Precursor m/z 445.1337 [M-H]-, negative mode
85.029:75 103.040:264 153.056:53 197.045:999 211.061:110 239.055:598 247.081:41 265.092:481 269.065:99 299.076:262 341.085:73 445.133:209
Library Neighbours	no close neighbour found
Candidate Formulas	C16H32ClN2O6PS (+0.6 ppm), C23H30Cl2F2S (-0.8 ppm), C16H30Cl2FN4O3P (-1.5 ppm), C17H25F3O10 (+2.2 ppm), C19H26O12 (-3.2 ppm); 133 CHNOPSFCl formulas within 5 ppm
Formula	C19H26O12
Fragments	299.076 C13H15O8-; 265.092 C10H17O8-; 239.055 C11H11O6-; 197.045 C9H9O5-; 103.040 C4H7O3-
Class	Tannins / Hydrolyzable tannins
Smiles	COc1cc(C(=O)OCC2OC(OC(C)(C)C(=O)O)C(O)C(O)C2O)cc(OC)c1O
Instrument	Orbitrap ID-X
Collision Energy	30% (normalized)
